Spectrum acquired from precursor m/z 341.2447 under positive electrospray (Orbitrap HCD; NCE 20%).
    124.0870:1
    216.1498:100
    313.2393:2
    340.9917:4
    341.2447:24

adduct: [M+H]+
neutral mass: 340.2375
candidate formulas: C19H28N6 (-0.4 ppm), C18H32N2O4 (+3.6 ppm), C16H29FN6O (-3.7 ppm); 8 CHNOPSFCl formulas within 5 ppm
formula: C19H28N6
fragments: 216.1498 C13H18N3+
groups: piperidine; pyrrolidine; pyrimidine
smiles: Cc1cc(C)nc(N2C3CCC2CC(n2cc(C(C)(C)C)nn2)C3)n1
